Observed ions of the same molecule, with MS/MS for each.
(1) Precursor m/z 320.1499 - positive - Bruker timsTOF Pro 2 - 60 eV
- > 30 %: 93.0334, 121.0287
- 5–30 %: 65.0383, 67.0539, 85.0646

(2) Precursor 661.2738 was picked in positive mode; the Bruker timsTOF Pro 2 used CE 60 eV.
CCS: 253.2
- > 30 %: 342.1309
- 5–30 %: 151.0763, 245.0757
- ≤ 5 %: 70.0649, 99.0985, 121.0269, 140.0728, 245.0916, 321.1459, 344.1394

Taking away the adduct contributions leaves 319.1426 from 320.1499 as [M+H]+, 319.1423 from 661.2738 as [2M+Na]+.
1. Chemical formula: C17H21NO5
2. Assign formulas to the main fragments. from the [2M+Na]+ precursor, 342.1309 C17H21NNaO5+; 151.0763 C9H11O2+; 121.0269 C5H6NaO2+; 70.0649 C4H8N+
3. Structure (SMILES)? c1cc(OCC2CCCO2)ccc1C(=O)N1CCCC1C(=O)O
